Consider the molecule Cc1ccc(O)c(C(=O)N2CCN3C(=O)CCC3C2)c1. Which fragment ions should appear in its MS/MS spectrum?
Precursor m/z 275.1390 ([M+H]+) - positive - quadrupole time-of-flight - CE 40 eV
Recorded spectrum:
strong (>30%): 135.0444
medium (5-30%): 77.0388 79.0544 107.0495 141.1025
weak (<5%): 97.0765 98.0599
Collision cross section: 165.6
